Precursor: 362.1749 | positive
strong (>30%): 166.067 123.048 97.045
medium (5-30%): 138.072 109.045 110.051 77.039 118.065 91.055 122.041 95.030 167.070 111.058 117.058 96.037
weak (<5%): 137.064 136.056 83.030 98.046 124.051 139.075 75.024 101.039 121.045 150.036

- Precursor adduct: [M+H]+
- Calc. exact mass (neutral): 361.1663
- Elemental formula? C16H20FN7O2
- Which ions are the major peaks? 166.067 C9H9FNO+, 123.048 C7H6FN+, 97.045 C6H6F+
- Which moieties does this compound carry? amide; aniline nitrogen; benzene ring; piperazine; aryl fluoride
- Structure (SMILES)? CN(C)c1ccc(C(=O)N2CCN(C(=O)Cn3cnnn3)CC2)c(F)c1
- What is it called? 1-{4-[4-(dimethylamino)-2-fluorobenzoyl]piperazin-1-yl}-2-(1H-1,2,3,4-tetrazol-1-yl)ethan-1-one
- MS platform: Bruker timsTOF Pro 2
- Collision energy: 60 eV
- Collision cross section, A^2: 179.5
